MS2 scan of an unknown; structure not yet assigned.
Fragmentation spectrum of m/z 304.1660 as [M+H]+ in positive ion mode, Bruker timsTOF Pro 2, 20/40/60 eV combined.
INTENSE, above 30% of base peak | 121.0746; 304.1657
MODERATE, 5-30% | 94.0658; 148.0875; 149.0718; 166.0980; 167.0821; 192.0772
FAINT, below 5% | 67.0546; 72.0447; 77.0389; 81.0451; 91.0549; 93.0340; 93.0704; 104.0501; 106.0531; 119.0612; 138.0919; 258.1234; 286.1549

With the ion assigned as [M+H]+, the free molecule has mass 304.1660 - 1.0073 = 303.1587.
Within 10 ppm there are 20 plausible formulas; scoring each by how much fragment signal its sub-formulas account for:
C9H21N9OS -0.8 ppm, 72%
C16H21N3O3 +1.4 ppm, 100%
C13H22FN3O4 -2.3 ppm, 73%
C14H26NO4P -4.0 ppm, 73%
C13H25N3O3S -9.7 ppm, 67%
Highest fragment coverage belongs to C16H21N3O3, which deviates by +1.4 ppm and has RDBE 8.
Main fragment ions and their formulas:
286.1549 C16H20N3O2+, loss of water (H2O)
192.0772 C9H10N3O2+, loss of C7H12O
166.0980 C8H12N3O+, loss of C8H10O2
149.0718 C8H9N2O+, loss of C8H13NO2
148.0875 C8H10N3+, loss of C8H12O3
121.0746 C7H9N2+, loss of C9H13NO3
104.0501 C7H6N+, loss of C9H16N2O3
94.0658 C6H8N+, loss of C10H14N2O3
77.0389 C6H5+, loss of C10H17N3O3
Pieces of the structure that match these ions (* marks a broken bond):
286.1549 *C(=O)C1C2CCC(C2)C1NC(=O)C1CCn2cncc2C1
166.0980 *NC(=O)C1CCn2cncc2C1
149.0718 *C(=O)C1CCn2cncc2C1
121.0746 *C1CCn2cncc2C1
Compound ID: rac-(1R,2S,3R,4S)-3-{5H,6H,7H,8H-imidazo[1,5-a]pyridine-7-amido}bicyclo[2.2.1]heptane-2-carboxylic acid; molecular formula C16H21N3O3; SMILES O=C(NC1C2CCC(C2)C1C(=O)O)C1CCn2cncc2C1
Record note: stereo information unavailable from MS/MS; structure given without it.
